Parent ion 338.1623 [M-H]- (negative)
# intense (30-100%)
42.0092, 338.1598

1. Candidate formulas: C18H21N5O2 (+0.2 ppm), C13H24F3N5S (-2.6 ppm), C15H27F2NO3S (+4.7 ppm); 17 CHNOPSFCl formulas within 5 ppm
2. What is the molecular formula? C18H21N5O2
3. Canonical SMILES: CCOc1cc(CNc2nnnn2C)ccc1OCc1ccccc1
4. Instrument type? Orbitrap ID-X
5. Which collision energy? 15% (normalized)
